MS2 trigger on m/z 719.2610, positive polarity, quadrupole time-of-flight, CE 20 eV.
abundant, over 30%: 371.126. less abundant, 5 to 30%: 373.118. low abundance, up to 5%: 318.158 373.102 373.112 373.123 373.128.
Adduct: [2M+Na]+
What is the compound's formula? C15H20N6O2S
